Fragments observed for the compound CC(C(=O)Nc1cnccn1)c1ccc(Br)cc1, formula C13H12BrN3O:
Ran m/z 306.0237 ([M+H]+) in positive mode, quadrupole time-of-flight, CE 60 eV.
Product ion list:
S (30-100%):
96.056 [C4H6N3+] 104.063 [C8H8+]
M (5-30%):
69.046 78.047 [C6H6+] 79.030 [C4H3N2+] 103.055 [C8H7+] 182.981 [C8H8Br+]
W (0-5%):
77.039 [C6H5+]
Collision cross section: 169.7
